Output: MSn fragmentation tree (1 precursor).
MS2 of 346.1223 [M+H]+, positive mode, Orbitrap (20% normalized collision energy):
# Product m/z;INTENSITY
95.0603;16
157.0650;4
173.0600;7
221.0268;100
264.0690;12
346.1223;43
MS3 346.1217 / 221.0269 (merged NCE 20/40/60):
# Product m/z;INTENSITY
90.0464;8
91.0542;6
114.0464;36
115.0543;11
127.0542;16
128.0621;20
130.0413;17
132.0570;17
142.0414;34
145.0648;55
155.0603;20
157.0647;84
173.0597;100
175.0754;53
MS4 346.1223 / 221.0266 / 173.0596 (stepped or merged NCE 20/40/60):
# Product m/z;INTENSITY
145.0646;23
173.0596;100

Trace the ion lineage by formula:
C17H20N3O3S+, minus C6H11N3 gives C11H9O3S+, minus OS gives C11H9O2+
{"formula": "C17H19N3O3S", "name": "4-methoxy-N-methyl-N-[(1-methyl-1H-pyrazol-4-yl)methyl]-1-naphthalenesulfonamide", "smiles": "c12ccccc1c(OC)ccc2S(=O)(=O)N(C)Cc1cnn(C)c1"}
